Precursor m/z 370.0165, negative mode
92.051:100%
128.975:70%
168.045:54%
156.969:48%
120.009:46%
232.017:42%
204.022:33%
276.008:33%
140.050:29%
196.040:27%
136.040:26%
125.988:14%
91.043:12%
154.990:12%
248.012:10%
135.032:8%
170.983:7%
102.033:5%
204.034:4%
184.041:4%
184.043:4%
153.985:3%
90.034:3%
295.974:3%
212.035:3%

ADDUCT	[M-H]-
FORMULA	C15H14ClNO6S
FRAGMENTS	154.990 C7H4ClO2-, 136.040 C7H6NO2-, 135.032 C7H5NO2-, 102.033 C7H4N-, 92.051 C6H6N-, 91.043 C6H5N-, 90.034 C6H4N-
NAME	4-(4-chloro-2,5-dimethoxybenzenesulfonamido)benzoic acid
SMILES	COc1cc(S(=O)(=O)Nc2ccc(C(=O)O)cc2)c(OC)cc1Cl
INSTRUMENT	Bruker timsTOF Pro 2
COLLISION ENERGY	60 eV
CCS	180.6
